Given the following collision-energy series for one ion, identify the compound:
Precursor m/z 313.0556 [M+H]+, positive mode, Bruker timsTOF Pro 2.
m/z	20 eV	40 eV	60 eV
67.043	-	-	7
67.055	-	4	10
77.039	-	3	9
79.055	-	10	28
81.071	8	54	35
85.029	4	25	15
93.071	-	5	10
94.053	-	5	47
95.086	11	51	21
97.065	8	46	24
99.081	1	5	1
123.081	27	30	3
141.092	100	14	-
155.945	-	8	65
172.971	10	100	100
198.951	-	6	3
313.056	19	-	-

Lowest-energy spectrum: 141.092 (C8H13O2+) on top. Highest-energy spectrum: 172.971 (C5H6BrN2+) on top.
1. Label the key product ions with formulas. 172.971 C5H6BrN2+; 155.945 C5H3BrN+; 141.092 C8H13O2+; 123.081 C8H11O+; 97.065 C6H9O+; 95.086 C7H11+; 94.053 C5H6N2+; 93.071 C7H9+
2. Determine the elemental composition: C13H17BrN2O2
3. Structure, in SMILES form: O=C(CCC1CCCCO1)Nc1ccc(Br)cn1
